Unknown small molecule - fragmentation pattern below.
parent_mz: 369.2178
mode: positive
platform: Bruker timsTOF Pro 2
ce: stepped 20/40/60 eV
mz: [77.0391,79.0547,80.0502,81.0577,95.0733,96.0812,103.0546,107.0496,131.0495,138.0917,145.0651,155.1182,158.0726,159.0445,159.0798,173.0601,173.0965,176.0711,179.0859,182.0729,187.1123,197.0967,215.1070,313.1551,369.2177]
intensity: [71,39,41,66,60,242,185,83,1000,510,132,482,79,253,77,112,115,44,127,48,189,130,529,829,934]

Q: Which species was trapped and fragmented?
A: [M+H]+
Q: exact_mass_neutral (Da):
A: 368.2100
Q: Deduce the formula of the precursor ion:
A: C22H29N2O3+
Q: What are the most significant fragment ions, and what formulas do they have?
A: 313.1551 C18H21N2O3+, 215.1070 C14H15O2+, 155.1182 C8H15N2O+, 138.0917 C8H12NO+, 131.0495 C9H7O+
Q: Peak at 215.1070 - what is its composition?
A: C14H15O2+
Q: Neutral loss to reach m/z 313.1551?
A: C4H8
Q: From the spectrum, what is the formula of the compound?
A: C22H28N2O3
Q: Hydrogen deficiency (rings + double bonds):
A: 10
Q: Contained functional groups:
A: amide; benzene ring
Q: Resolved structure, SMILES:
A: Cc1noc(C)c1C(C)CNC(=O)C1CC12CC(C)(C)Oc1ccccc12
